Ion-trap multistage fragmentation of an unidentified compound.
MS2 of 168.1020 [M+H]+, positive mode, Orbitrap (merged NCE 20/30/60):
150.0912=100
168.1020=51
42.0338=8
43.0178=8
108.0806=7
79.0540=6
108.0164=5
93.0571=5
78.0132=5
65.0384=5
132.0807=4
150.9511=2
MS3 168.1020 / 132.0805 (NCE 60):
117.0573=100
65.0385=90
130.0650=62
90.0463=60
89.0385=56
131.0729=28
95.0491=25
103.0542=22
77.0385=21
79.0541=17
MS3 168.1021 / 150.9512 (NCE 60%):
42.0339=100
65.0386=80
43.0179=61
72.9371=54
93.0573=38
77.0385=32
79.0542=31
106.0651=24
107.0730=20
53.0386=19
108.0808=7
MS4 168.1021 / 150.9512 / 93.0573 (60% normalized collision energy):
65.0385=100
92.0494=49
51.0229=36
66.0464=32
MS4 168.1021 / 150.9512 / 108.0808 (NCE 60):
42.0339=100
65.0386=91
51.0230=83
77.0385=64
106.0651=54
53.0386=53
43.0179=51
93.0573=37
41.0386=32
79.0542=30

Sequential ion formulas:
C9H14NO2+, minus H4O2 gives C9H10N+
Formula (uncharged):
C9H13NO2
Structure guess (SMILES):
CC(=O)C1=C(C)NC(C)CC1=O
